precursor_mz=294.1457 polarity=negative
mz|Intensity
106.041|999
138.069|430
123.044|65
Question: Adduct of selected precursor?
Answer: [M-H]-
Question: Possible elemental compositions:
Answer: C14H21N3O4 (-0.8 ppm), C14H27ClFNS (-2.4 ppm), C8H22N7O3P (+2.7 ppm), C17H20F3N (-6.1 ppm), C12H18FN7O (-9.2 ppm); 21 CHNOPSFCl formulas within 10 ppm
Question: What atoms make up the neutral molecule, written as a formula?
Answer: C14H21N3O4
Question: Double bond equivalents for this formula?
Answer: 6
Question: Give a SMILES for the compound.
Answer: C1CC(C(CNc2nc(C)cc(OC)n2)C(=O)O)CCO1
Question: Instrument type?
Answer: Bruker timsTOF Pro 2
Question: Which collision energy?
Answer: 60 eV
Question: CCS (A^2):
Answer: 188.4
